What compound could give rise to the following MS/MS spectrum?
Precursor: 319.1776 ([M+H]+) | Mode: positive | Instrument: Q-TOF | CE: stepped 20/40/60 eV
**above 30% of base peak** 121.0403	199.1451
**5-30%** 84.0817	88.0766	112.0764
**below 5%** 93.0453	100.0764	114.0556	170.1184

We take [M+H]+, so the intact neutral weighs 319.1776 - 1.0073 = 318.1703 Da.
Filtering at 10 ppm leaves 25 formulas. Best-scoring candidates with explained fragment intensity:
C13H23FN4O4 0.0 ppm, 100%
C9H22N10OS +1.4 ppm, 100%
C16H22N4O3 +3.6 ppm, 100%
C10H23N8O2P +6.8 ppm, 100%
Tie-break: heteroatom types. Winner C16H22N4O3 (+3.6 ppm, RDBE 8); runner-up C13H23FN4O4 needs more element kinds.
Fragments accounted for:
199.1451 C10H19N2O2+, loss of C6H4N2O
121.0403 C6H5N2O+, loss of C10H18N2O2
112.0764 C6H10NO+, loss of C10H13N3O2
88.0766 C4H10NO+, loss of C12H13N3O2
84.0817 C5H10N+, loss of C11H13N3O3; tetrahydropyridinium (piperidine type)
Confirmed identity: 3-(morpholine-4-carbonyl)-N-(pyridin-4-yl)piperidine-1-carboxamide, C16H22N4O3, O=C(Nc1ccncc1)N1CCCC(C(=O)N2CCOCC2)C1
